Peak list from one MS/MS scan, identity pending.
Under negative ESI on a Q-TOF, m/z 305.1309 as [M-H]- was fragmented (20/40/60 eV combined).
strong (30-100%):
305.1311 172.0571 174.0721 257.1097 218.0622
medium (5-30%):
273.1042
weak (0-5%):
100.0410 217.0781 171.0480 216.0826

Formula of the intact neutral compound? C16H19FN2O3. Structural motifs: amide, alcohol, benzene ring, aryl fluoride. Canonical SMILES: Cn1c(C(=O)NC(C)(CO)CO)ccc1-c1ccc(F)cc1.
